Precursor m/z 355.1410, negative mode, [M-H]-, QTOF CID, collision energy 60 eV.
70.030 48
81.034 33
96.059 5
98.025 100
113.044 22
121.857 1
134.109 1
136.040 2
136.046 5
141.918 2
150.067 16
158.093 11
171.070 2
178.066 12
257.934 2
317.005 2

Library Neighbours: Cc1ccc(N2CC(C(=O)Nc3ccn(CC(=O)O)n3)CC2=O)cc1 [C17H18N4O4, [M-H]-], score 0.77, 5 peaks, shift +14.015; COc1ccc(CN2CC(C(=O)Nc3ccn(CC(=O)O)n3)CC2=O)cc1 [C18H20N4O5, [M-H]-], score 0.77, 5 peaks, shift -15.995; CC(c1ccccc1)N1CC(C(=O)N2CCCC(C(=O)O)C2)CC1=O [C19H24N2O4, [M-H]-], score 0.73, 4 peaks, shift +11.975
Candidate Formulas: C18H20N4O4 (-0.5 ppm), C17H28Cl2F2O (-0.7 ppm), C10H24N6O6S (+1.3 ppm); 70 CHNOPSFCl formulas within 10 ppm
Formula: C18H20N4O4
Groups: carboxylic acid, amide, lactam, benzene ring, pyrazole
Smiles: N1(Cc2ccc(C)cc2)CC(C(=O)Nc2ccn(CC(=O)O)n2)CC1=O
